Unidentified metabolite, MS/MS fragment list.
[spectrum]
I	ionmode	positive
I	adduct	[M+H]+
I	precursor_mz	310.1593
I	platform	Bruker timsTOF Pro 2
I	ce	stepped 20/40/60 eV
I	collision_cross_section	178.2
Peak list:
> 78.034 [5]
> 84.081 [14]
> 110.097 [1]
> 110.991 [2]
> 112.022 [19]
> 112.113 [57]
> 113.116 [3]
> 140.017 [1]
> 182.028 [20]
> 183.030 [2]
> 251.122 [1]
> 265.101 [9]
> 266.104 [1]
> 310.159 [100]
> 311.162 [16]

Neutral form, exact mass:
309.1511
Annotated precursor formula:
C15H24N3O2S+
For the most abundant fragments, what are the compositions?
265.101 C13H17N2O2S+, 182.028 C8H8NO2S+, 112.113 C7H14N+, 112.022 C5H6NS+, 84.081 C5H10N+
What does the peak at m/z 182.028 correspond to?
C8H8NO2S+
NEUTRAL_LOSSES:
C2H7N (dimethylamine or ethylamine) to 265.101
Can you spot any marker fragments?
84.081 = tetrahydropyridinium (piperidine type)
Formula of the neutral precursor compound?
C15H23N3O2S
RDB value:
6
Which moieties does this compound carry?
amide; tertiary amine; piperidine; thiophene
Tentative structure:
CCN1CCCC(NC(=O)c2ccc(CNC(C)=O)s2)C1
